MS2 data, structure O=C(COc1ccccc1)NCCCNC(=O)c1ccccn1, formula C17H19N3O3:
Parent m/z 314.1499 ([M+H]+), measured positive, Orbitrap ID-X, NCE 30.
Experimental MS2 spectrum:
peaks = [
    (314.1502, 10, "C17H20N3O3+"),
    (296.1399, 4, "C17H18N3O2+"),
    (192.1020, 100, "C11H14NO2+"),
    (191.1181, 3, "C11H15N2O+"),
    (164.0707, 4, "C9H10NO2+"),
    (163.0867, 63, "C9H11N2O+"),
    (162.1027, 10, "C9H12N3+"),
    (149.0710, 4, "C8H9N2O+"),
    (135.0553, 17, "C7H7N2O+"),
    (124.0392, 2, "C6H6NO2+"),
    (107.0491, 5, "C7H7O+"),
    (99.0678, 11, "C5H9NO+")
]
